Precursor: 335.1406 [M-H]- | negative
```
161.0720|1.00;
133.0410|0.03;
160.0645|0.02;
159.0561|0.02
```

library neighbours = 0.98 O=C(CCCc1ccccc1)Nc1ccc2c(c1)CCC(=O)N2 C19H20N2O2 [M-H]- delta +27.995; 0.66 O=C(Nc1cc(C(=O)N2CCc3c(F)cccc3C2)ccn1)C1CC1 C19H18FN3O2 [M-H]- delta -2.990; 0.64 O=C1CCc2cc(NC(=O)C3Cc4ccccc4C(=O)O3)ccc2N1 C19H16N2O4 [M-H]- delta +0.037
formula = C20H20N2O3
precursor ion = C20H19N2O3-
fragments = 161.0720 C9H9N2O-
smiles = O=C(CC1OCCc2ccccc21)Nc1ccc2c(c1)CCC(=O)N2
name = 2-(3,4-dihydro-1H-2-benzopyran-1-yl)-N-(2-oxo-1,2,3,4-tetrahydroquinolin-6-yl)acetamide
instrument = Bruker timsTOF Pro 2
collision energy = 40 eV
ccs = 189.4
